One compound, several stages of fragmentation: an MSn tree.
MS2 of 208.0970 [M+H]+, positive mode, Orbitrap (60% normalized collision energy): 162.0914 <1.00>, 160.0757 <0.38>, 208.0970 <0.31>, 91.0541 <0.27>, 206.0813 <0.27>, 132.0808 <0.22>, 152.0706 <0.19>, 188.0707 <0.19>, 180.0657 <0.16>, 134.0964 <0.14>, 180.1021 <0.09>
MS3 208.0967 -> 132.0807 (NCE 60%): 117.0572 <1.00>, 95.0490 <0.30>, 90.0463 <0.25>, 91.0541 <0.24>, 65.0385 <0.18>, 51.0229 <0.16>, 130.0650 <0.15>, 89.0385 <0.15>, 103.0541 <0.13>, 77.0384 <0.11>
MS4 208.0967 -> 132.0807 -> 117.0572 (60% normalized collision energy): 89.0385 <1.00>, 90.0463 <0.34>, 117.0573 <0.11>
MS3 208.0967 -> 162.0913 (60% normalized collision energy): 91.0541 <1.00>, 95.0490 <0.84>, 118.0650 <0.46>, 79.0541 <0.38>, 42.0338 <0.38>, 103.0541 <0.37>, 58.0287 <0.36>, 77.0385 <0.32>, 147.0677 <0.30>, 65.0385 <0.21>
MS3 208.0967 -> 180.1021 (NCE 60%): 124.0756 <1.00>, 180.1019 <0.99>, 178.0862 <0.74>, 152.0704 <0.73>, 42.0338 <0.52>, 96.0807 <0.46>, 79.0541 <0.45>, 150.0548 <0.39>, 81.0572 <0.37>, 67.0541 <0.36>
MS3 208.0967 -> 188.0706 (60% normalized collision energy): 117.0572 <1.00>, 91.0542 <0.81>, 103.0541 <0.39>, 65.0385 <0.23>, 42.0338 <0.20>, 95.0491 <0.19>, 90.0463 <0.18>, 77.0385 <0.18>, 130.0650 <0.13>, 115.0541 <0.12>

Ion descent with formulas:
C11H14NO3+ -(C2H4O3)-> C9H10N+ -(CH3)-> C8H7N+
C11H14NO3+ -(CH2O2)-> C10H12NO+
C11H14NO3+ -(CO)-> C10H14NO2+
C11H14NO3+ -(H4O)-> C11H10NO2+
Determine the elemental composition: C11H13NO3
Molecular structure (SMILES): Cn1cc(C(=O)O)c2c(c1=O)CCCC2
Proposed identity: 2-methyl-1-oxo-1,2,5,6,7,8-hexahydroisoquinoline-4-carboxylic acid
